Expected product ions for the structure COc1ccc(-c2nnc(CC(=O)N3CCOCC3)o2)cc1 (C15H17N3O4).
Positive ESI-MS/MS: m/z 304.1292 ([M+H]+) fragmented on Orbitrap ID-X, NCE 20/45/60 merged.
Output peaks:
42.0337;30|70.0284;174|70.0648;43|88.0754;154|114.0546;156|125.0594;22|133.0519;51|133.0644;32|135.0438;367|146.0598;86|149.0707;47|174.0549;49|189.0657;33|217.0609;164|304.1291;999
